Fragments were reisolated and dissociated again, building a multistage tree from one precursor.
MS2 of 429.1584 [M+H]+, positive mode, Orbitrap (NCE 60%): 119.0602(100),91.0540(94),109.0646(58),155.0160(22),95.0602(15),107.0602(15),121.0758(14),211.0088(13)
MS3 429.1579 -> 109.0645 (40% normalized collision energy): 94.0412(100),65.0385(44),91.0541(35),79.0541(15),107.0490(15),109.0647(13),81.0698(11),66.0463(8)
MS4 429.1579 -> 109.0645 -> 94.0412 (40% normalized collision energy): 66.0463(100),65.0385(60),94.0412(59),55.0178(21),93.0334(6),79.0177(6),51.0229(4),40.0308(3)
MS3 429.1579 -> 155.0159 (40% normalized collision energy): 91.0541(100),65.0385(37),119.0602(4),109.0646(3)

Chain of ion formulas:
C21H25N4O4S+ -(C14H16N4O3S)-> C7H9O+ -(CH3)-> C6H6O+
C21H25N4O4S+ -(C14H18N4O2)-> C7H7O2S+
formula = C21H24N4O4S
smiles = Cc1ccc(S(=O)(=O)N2C(=O)CCC2C(=O)N2CCN(c3ccccn3)CC2)cc1
name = 1-(4-METHYLBENZENESULFONYL)-5-[4-(PYRIDIN-2-YL)PIPERAZINE-1-CARBONYL]PYRROLIDIN-2-ONE
